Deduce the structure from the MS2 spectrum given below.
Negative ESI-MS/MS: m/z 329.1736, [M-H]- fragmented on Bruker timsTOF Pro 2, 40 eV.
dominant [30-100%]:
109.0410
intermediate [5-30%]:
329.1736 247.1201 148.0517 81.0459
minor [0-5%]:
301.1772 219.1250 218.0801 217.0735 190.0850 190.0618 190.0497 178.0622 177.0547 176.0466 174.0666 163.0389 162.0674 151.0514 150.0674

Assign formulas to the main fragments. 301.1772 C15H21N6O-, 247.1201 C12H15N4O2-, 218.0801 C10H10N4O2-, 162.0674 C8H8N3O-, 150.0674 C7H8N3O-, 148.0517 C7H6N3O-, 109.0410 C5H5N2O-, 81.0459 C4H5N2-
Assignment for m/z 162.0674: C8H8N3O-
Which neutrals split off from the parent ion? CO (carbon monoxide) to 301.1772
Identify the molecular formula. C16H22N6O2
Report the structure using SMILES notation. C1C(c2nccn2C)N(CC)CCN1C(=O)c1cc(C)nc(O)n1
